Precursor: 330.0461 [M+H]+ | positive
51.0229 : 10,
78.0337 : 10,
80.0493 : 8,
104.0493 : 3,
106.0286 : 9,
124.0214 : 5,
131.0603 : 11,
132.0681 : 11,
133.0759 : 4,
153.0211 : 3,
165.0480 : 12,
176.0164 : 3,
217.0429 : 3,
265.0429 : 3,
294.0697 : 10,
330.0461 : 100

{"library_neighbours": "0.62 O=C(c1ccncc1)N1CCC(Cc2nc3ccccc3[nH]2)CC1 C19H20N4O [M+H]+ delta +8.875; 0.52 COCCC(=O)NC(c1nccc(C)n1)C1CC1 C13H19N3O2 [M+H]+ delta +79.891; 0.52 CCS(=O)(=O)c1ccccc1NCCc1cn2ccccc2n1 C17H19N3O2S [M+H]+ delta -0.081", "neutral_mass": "329.0390", "formula": "C16H12ClN3OS", "fragments": "294.0697 C16H12N3OS+; 265.0429 C15H9N2OS+; 217.0429 C11H9N2OS+; 106.0286 C6H4NO+; 80.0493 C5H6N+; 78.0337 C5H4N+", "neutral_losses": "ClH (hydrogen chloride) to 294.0697", "smiles": "Cc1nc(Nc2ccc(Cl)cc2)sc1C(=O)c1ccncc1", "instrument": "Orbitrap ID-X, MSn scans merged into one pseudo-MS2", "collision_energy": "NCE 20/40/60 merged"}
